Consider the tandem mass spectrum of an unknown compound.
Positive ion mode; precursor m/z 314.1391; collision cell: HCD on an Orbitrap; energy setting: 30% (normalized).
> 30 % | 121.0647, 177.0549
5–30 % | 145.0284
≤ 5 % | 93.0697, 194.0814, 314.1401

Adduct [M+H]+ -> M = 314.1391 - 1.0073 = 313.1318 Da
Candidates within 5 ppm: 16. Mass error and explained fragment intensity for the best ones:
C11H19N7O2S -0.9 ppm, 100%
C18H19NO4 +1.3 ppm, 100%
C15H20FNO5 -2.3 ppm, 85%
C12H20N5O3P +4.6 ppm, 100%
Result: C18H19NO4 (+1.3 ppm, RDBE 10). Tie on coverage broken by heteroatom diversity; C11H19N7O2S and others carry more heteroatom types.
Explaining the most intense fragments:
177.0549 C10H9O3+, loss of C8H11NO; feruloyl acylium
145.0284 C9H5O2+, loss of C9H15NO2
121.0647 C8H9O+, loss of C10H11NO3
Fragment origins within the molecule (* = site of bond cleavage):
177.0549 *C(=O)C=Cc1ccc(O)c(OC)c1
145.0284 *C(=O)C=Cc1ccc(O)c(*)c1
121.0647 *CCc1ccc(O)cc1
Q: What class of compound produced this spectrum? Methoxyphenols
Assigned: N-trans-Feruloyltyramine / C18H19NO4 / COc1cc(C=CC(=O)NCCc2ccc(O)cc2)ccc1O
